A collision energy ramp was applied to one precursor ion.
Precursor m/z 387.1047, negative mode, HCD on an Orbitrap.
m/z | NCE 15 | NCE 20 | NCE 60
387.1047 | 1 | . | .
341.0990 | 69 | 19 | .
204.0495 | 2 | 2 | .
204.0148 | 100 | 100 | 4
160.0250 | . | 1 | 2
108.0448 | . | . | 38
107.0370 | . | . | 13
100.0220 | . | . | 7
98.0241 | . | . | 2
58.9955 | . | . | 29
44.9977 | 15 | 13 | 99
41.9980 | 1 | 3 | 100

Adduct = [M+HCOO]-
Fragments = 341.0990 C15H21N2O3S2-; 108.0448 C6H6NO-; 107.0370 C6H5NO-; 58.9955 C2H3S-; 41.9980 CNO-
Formula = C15H22N2O3S2
Smiles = CCOc1ccccc1NC(=O)NCC1(O)CSCCSC1
